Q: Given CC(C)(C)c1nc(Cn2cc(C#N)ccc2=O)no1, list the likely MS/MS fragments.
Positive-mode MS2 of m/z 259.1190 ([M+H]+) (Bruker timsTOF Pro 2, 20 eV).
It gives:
84.0813 352
103.0295 53
105.0453 76
121.0400 999
133.0401 101
139.0869 84
158.0348 69
175.0620 27
176.0459 88
259.1191 849
CCS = 162.8
